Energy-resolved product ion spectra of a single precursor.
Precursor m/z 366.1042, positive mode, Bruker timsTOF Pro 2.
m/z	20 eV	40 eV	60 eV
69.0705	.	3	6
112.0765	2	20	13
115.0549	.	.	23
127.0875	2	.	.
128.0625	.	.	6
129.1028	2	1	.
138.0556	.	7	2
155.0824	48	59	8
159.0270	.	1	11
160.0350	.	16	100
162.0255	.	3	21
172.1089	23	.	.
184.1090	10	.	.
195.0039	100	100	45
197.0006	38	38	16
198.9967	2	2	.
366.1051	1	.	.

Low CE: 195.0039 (C10H8ClS+) most intense. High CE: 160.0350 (C10H8S+) most intense.
Anyone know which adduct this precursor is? [M+H]+
Determine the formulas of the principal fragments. 195.0039 C10H8ClS+, 172.1089 C7H14N3O2+, 160.0350 C10H8S+, 159.0270 C10H7S+, 155.0824 C7H11N2O2+, 112.0765 C6H10NO+
Molecular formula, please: C17H20ClN3O2S
Write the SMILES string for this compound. Cc1c(CNC(=O)N2CCC(CC(N)=O)C2)sc2ccc(Cl)cc12
